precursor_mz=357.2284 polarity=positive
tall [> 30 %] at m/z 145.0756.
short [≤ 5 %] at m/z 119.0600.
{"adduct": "[M+H]+", "formula": "C20H28N4O2", "fragments": "145.0756 C9H9N2+, 119.0600 C7H7N2+", "smiles": "Cc1ccc2nc(CNC(=O)NC3CCC4(CCOCC4)CC3)cn2c1", "instrument": "Orbitrap ID-X", "collision_energy": "NCE 60"}
